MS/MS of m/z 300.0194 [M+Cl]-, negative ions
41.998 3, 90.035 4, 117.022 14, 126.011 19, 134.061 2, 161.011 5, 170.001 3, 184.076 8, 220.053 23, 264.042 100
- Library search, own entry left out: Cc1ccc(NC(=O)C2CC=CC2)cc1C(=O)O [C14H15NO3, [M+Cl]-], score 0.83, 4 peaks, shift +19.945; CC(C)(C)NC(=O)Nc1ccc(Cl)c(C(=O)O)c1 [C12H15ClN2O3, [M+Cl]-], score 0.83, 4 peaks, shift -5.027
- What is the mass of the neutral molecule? 265.0506
- Elemental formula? C13H12ClNO3
- Write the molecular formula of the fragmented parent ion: C13H12Cl2NO3-
- Tentative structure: O=C(O)c1ccc(NC(=O)C2CC=CC2)cc1Cl
- Instrument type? Orbitrap ID-X, MSn scans merged into one pseudo-MS2
- Which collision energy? NCE 15/20/40/60 merged
